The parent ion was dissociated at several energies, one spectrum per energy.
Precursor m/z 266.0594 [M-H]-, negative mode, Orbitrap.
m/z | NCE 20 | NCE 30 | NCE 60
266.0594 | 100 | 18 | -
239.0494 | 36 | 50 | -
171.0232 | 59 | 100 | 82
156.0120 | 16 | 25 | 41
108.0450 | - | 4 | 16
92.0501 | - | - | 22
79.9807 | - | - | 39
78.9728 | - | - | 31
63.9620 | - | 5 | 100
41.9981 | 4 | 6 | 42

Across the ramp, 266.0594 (C11H12N3O3S-) is the base peak at the low end and 63.9620 (O2S-) at the high end.
formula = C11H13N3O3S
class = Benzene and substituted derivatives / Benzenesulfonamides
smiles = Cc1noc(NS(=O)(=O)c2ccc(N)cc2)c1C
name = sulfisoxazole
